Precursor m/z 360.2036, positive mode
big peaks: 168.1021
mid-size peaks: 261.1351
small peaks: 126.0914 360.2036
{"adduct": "[M+H]+", "candidate_formulas": "C13H28F3N5OS (-1.0 ppm), C18H25N5O3 (+1.6 ppm), C14H30FNO8 (+2.2 ppm), C13H26ClN9O (+4.0 ppm), C12H26N9O2P (+4.5 ppm); 19 CHNOPSFCl formulas within 5 ppm", "formula": "C18H25N5O3", "precursor_ion": "C18H26N5O3+", "rdbe": "9", "smiles": "Cc1cc2c(c(NC(=O)CC(C)N3CCCCC3=O)nn2C)c(=O)n1C", "instrument": "Orbitrap ID-X", "collision_energy": "15% (normalized)"}
